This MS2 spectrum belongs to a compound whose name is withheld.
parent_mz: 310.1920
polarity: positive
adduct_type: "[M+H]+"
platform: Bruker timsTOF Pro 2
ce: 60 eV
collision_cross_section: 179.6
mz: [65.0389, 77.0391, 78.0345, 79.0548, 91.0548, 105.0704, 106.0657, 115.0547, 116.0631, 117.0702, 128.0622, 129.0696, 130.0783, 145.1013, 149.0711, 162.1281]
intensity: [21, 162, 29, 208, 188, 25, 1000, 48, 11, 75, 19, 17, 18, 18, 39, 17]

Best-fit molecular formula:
C19H23N3O
Annotation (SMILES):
Cc1cccnc1CNC(=O)N1CCC(Cc2ccccc2)C1
What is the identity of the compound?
3-benzyl-N-[(3-methylpyridin-2-yl)methyl]pyrrolidine-1-carboxamide
